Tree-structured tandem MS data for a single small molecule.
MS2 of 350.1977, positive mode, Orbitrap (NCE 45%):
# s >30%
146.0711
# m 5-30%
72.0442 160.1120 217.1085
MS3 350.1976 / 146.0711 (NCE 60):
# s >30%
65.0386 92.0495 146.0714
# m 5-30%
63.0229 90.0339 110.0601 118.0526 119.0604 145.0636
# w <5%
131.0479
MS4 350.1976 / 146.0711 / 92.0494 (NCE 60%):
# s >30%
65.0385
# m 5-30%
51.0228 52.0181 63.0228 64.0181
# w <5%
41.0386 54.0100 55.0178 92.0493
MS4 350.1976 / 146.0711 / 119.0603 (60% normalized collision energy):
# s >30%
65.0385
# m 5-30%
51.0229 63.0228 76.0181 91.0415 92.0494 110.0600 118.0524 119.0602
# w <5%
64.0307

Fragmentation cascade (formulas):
C20H24N5O+, minus C12H16N2O gives C8H8N3+, minus C2H2N2 gives C6H6N+
C20H24N5O+, minus C12H16N2O gives C8H8N3+, minus CHN gives C7H7N2+
ADDUCT	[M+H]+
FORMULA	C20H23N5O
SMILES	c12ccccc1CCN(CCNC(=O)Cn1ncc3cc(C)cnc31)C2
